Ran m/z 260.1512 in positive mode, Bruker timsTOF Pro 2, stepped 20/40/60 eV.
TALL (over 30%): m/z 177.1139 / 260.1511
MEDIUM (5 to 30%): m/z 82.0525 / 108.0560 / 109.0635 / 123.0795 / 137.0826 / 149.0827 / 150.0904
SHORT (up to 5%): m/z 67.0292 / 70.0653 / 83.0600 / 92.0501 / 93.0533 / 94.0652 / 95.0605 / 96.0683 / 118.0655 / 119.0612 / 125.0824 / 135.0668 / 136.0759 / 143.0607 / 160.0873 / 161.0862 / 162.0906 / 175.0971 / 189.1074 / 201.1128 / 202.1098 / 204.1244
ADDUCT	[M+H]+
FORMULA	C13H17N5O
DIAGNOSTIC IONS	70.0653 = pyrrolinium (proline/pyrrolidine immonium)
SMILES	Cc1cc(N2CCCC2c2cc(C)on2)nc(N)n1
NAME	4-methyl-6-[2-(5-methyl-1,2-oxazol-3-yl)pyrrolidin-1-yl]pyrimidin-2-amine
